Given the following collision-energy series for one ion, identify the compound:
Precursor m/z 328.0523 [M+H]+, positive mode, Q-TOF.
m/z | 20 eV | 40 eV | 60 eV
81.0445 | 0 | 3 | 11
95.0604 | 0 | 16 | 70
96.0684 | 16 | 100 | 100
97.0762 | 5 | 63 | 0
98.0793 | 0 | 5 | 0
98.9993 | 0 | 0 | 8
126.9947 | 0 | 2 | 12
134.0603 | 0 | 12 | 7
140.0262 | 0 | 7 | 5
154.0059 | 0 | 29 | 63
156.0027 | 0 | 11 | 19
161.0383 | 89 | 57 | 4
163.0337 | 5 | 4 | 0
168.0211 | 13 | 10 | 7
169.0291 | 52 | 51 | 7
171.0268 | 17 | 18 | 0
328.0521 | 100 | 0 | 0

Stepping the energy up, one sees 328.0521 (C13H15ClN3O3S+) lose its lead to 96.0684 (C5H8N2+).
Q: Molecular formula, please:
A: C13H14ClN3O3S
Q: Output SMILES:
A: c1(S(=O)(=O)N2CCOc3ccc(Cl)cc32)c(C)n[nH]c1C
